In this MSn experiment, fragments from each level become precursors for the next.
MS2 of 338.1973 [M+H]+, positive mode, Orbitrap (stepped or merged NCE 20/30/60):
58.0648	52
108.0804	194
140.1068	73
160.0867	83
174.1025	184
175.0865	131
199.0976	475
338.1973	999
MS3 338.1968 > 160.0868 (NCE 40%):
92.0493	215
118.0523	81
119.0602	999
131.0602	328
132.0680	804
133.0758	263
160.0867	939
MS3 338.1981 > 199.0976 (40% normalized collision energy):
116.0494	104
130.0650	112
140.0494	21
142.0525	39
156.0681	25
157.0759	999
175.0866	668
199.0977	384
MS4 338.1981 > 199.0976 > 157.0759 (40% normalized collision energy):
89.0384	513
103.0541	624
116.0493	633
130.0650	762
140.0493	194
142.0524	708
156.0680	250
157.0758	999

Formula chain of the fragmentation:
C19H24N5O+ -(C10H14N2O)-> C9H10N3+
Q: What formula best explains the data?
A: C19H23N5O
Q: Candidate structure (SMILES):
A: Cc1nc(Nc2nc(=O)cc(CCC(C)C)[nH]2)nc2c(C)cccc12
